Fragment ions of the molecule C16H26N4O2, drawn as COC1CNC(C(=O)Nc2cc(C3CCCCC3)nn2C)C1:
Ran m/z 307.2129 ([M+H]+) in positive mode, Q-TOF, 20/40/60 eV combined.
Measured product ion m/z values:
68.051 3
98.073 21
100.077 9
180.150 76
307.213 100
Ion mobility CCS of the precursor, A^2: 178.8
